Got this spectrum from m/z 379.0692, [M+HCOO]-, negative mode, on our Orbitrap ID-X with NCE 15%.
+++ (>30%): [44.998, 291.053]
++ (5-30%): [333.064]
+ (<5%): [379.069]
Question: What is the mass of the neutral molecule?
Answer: 334.0720
Question: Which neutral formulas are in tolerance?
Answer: C10H16F2O10 (-0.5 ppm), C15H18ClF2O2P (+2.7 ppm), C9H20ClFN4O2S2 (+2.9 ppm), C16H15ClN2O4 (-3.1 ppm), C12H11ClN8O2 (+4.9 ppm); 46 CHNOPSFCl formulas within 5 ppm
Question: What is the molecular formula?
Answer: C16H15ClN2O4
Question: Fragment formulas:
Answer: 333.064 C16H14ClN2O4-, 291.053 C14H12ClN2O3-
Question: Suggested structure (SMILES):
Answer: O=C(NCCN1Cc2cc(Cl)ccc2OCC1=O)c1ccoc1
